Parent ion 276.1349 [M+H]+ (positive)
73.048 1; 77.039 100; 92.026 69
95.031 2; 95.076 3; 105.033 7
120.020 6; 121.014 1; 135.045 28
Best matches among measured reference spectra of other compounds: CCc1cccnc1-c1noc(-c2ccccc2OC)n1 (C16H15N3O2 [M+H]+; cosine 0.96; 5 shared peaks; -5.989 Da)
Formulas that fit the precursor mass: C14H17N3O3 (+2.3 ppm), C12H22NO4P (-3.7 ppm), C11H21ClF3NO (+4.5 ppm), C14H17F4N (-7.6 ppm), C11H21N3O3S (-10.0 ppm); 17 CHNOPSFCl formulas within 10 ppm
Which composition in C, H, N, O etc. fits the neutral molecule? C14H17N3O3
Structure, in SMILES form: n1oc(C(C)(C)NC(=O)c2ccccc2OC)nc1C
Which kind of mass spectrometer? Bruker timsTOF Pro 2
Which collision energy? 60 eV
Collision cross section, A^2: 160.5
